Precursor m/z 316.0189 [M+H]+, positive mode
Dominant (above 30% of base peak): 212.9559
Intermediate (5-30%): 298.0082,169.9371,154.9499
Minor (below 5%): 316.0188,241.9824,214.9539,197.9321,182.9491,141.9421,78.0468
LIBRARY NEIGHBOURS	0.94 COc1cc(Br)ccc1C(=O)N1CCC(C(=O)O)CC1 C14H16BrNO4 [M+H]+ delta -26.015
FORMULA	C12H14BrNO4
PRECURSOR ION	C12H15BrNO4+
FRAGMENTS	298.0082 C12H13BrNO3+, 212.9559 C8H6BrO2+, 197.9321 C7H3BrO2+, 169.9371 C6H3BrO+, 154.9499 C6H4Br+
SMILES	COc1cc(Br)ccc1C(=O)NCC(C)C(=O)O
INSTRUMENT	Bruker timsTOF Pro 2
COLLISION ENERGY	20/40/60 eV combined
CCS	161.4
